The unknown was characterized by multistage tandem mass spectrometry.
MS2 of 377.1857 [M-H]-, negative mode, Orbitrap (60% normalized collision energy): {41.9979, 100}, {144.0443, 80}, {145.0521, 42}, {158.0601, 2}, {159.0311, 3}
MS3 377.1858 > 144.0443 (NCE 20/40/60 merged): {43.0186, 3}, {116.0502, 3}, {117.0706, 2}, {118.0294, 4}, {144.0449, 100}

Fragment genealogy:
C23H25N2O3- -(C14H19NO2)-> C9H6NO-
Question: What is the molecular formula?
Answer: C23H26N2O3
Question: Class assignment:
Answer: Indoles and derivatives / Indoles
Question: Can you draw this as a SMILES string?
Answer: COc1ccc2[nH]cc(CCNC(=O)C3(c4ccccc4)CCOCC3)c2c1
